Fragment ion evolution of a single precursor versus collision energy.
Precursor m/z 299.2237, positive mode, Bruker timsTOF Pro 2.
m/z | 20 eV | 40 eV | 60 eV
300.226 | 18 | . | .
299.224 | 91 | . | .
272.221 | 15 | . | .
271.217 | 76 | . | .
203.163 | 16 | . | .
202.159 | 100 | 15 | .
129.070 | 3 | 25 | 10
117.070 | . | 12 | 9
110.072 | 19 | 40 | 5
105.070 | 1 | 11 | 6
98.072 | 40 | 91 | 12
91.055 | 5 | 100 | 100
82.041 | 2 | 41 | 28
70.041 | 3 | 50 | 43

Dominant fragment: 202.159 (C14H20N+) at low energy, 91.055 (C7H7+) at high energy.
ADDUCT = [M+H]+
FRAGMENTS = 202.159 C14H20N+; 129.070 C10H9+; 117.070 C9H9+; 110.072 C5H8N3+; 105.070 C8H9+; 98.072 C4H8N3+; 91.055 C7H7+; 82.041 C3H4N3+
FORMULA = C18H26N4
SMILES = CCn1nncc1CNCC1CCC(c2ccccc2)CC1
